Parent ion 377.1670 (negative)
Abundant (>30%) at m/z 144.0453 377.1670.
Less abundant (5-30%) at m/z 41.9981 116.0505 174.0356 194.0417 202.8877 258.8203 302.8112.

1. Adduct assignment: [M-H]-
2. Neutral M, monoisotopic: 378.1755
3. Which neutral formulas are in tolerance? C16H28F5O2P (-1.1 ppm), C11H26N10OS2 (+2.7 ppm), C20H24F2N2O3 (-3.2 ppm); 37 CHNOPSFCl formulas within 5 ppm
4. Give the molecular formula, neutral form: C20H24F2N2O3
5. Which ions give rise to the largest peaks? 194.0417 C10H6F2NO-; 174.0356 C10H5FNO-; 144.0453 C9H6NO-; 116.0505 C8H6N-; 41.9981 CNO-
6. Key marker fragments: 41.9981 = cyanate
7. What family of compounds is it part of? Organoheterocyclic compounds > Quinolines and derivatives > Quinoline carboxamides
8. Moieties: amide, alcohol, benzene ring, pyridine
9. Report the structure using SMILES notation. CC(C)(O)C1CCC(NC(=O)c2cnc3cc(OC(F)F)ccc3c2)CC1
10. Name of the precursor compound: HPGDS inhibitor 2
11. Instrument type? Orbitrap ID-X, MSn scans merged into one pseudo-MS2
12. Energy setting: merged NCE 20/30/40/60
